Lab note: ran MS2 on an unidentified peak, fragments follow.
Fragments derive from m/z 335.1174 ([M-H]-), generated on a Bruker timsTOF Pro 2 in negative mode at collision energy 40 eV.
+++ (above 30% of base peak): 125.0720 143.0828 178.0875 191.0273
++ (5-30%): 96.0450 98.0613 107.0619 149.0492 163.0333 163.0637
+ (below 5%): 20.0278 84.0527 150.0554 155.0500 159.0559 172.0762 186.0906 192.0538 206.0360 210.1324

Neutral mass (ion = [M-H]-): 335.1174 + 1.0073 = 336.1247 Da.
Elemental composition C17H21ClN2O3 (+1.8 ppm, RDBE 8), picked from 66 formulas within 10 ppm.
Candidate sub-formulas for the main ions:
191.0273 C11H8ClO-, loss of C6H12N2O2
178.0875 C10H12NO2-, loss of C7H8ClNO
163.0333 C10H8Cl-, loss of C7H12N2O3
159.0559 C9H7N2O-, loss of C8H13ClO2
143.0828 C6H11N2O2-, loss of C11H9ClO
125.0720 C6H9N2O-, loss of C11H11ClO2
107.0619 C6H7N2-, loss of C11H13ClO3
98.0613 C5H8NO-, loss of C12H12ClNO2
96.0450 C5H6NO-, loss of C12H14ClNO2
The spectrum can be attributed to 1-{1-[(2-chlorophenyl)methyl]cyclopropanecarbonyl}-3-hydroxypiperidine-3-carboxamide, C17H21ClN2O3, NC(=O)C1(O)CCCN(C(=O)C2(Cc3ccccc3Cl)CC2)C1.
